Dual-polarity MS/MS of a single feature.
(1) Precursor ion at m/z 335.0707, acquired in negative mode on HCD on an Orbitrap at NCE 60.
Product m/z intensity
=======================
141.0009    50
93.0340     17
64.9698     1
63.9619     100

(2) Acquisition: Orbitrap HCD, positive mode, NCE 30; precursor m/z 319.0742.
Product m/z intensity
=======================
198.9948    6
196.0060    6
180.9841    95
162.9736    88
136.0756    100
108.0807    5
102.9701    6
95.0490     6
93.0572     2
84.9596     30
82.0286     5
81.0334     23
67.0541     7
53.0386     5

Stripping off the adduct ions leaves 336.0780 from 335.0707 as [M-H]-, 336.0775 from 319.0742 as [M+H-H2O]+.
What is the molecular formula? C15H16N2O5S. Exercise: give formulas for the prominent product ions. from the [M-H]- precursor, 141.0009 C6H5O2S-; 93.0340 C6H5O-; 63.9619 O2S-. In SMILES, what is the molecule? Cc1cc(C2CCCN2S(=O)(=O)c2ccccc2C(=O)O)on1.
